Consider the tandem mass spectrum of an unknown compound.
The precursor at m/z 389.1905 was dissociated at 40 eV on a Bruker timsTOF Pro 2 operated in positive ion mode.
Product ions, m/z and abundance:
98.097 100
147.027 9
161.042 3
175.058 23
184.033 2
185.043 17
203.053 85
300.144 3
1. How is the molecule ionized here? [M+H]+
2. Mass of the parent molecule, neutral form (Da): 388.1821
3. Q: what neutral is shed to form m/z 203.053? C9H18N2O2
4. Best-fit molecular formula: C21H28N2O3S
5. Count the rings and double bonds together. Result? 9
6. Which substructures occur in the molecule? carboxylic acid, amide, tertiary amine, benzene ring, thiophene
7. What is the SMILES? c12ccccc1c(CCCC(=O)N1CCCC(N(C)CC(=O)O)CC1)cs2
